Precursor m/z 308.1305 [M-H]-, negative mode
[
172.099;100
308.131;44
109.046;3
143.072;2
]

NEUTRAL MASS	309.1376
FORMULA	C16H20FNO4
FRAGMENTS	172.099 C8H14NO3-
SMILES	O=C(Cc1ccccc1F)NCC(C(=O)O)C1CCOCC1
INSTRUMENT	Bruker timsTOF Pro 2
COLLISION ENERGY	20/40/60 eV combined
CCS	173.8
